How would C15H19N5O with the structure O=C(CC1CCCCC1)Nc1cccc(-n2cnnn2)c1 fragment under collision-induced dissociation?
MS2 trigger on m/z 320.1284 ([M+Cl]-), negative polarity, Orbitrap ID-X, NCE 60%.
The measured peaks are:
Tall, 30-100% at m/z 131.049 132.057.
Medium, 5-30% at m/z 90.035 [C6H4N-] 104.038 158.036 256.147.
